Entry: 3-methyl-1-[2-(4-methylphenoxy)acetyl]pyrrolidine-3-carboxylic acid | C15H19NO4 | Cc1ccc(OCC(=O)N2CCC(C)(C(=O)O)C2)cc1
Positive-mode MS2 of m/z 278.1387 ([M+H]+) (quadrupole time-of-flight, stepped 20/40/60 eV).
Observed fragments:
-----
• 82.0655(86) [C5H8N+]
• 84.0812(335) [C5H10N+]
• 91.0547(292) [C7H7+]
• 121.0655(285) [C8H9O+]
• 126.0920(263) [C7H12NO+]
• 128.0713(108) [C6H10NO2+]
• 130.0866(145) [C6H12NO2+]
• 142.0869(323) [C7H12NO2+]
• 171.0898(210) [C8H13NO3+]
• 204.1389(274) [C13H18NO+]
• 232.1340(210) [C14H18NO2+]
• 278.1393(999) [C15H20NO4+]
-----
